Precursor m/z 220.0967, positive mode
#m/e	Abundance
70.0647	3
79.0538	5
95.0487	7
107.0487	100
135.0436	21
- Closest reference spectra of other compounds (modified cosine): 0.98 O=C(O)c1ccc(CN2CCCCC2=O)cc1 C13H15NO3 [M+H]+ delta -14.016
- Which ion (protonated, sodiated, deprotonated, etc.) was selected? [M+H]+
- Deduce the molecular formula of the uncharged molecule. C12H13NO3
- Do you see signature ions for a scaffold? 70.0647 = pyrrolinium (proline/pyrrolidine immonium)
- Connectivity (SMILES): O=C(O)c1ccc(CN2CCCC2=O)cc1
- Which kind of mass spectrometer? Orbitrap ID-X
- CE: NCE 60%
